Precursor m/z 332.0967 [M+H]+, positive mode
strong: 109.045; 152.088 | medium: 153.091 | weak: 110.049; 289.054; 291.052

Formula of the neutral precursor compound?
C17H15ClFN3O
Any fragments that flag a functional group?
109.045 = fluorobenzyl
Proper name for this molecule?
{[5-(4-chlorophenyl)-1,3,4-oxadiazol-2-yl]methyl}[(4-fluorophenyl)methyl]methylamine
Suggested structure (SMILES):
CN(Cc1ccc(F)cc1)Cc1nnc(-c2ccc(Cl)cc2)o1
MS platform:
Bruker timsTOF Pro 2
CE:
20 eV
Collision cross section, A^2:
182.6
